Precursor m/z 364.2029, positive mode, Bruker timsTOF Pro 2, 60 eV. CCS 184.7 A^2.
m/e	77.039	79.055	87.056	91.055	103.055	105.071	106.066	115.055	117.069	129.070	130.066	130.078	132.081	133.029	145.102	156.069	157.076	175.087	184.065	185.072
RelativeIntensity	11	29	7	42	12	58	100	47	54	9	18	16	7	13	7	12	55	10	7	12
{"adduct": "[M+H]+", "neutral_mass": "363.1947", "precursor_ion": "C22H26N3O2+", "fragments": "157.076 C10H9N2+; 106.066 C7H8N+; 105.071 C8H9+", "diagnostic_ions": "91.055 = benzyl/tropylium", "formula": "C22H25N3O2", "rdbe": "12", "groups": "lactam; urea; benzene ring; piperazine", "smiles": "Cc1ccccc1C1(CNC(=O)N2CCNC(=O)C2c2ccccc2)CC1", "name": "N-{[1-(2-methylphenyl)cyclopropyl]methyl}-3-oxo-2-phenylpiperazine-1-carboxamide"}
